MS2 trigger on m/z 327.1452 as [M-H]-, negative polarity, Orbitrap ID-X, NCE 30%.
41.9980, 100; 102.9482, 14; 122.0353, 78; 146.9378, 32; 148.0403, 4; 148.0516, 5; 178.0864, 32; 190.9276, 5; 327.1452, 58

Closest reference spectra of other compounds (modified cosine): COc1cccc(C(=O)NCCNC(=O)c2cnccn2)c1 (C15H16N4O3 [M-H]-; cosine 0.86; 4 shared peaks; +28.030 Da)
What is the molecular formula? C17H20N4O3
Suggested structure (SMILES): CC(C)Oc1ccc(C(=O)NCCNC(=O)c2cnccn2)cc1
